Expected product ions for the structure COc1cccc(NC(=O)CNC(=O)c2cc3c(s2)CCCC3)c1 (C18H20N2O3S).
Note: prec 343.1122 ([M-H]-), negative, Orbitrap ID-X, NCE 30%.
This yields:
	205.0620 <100.0%>
	220.0441 <21.2%>
	177.0669 <17.4%>
	122.0610 <10.9%>
	343.1126 <10.0%>
	41.9981 <9.6%>
	118.0108 <3.4%>
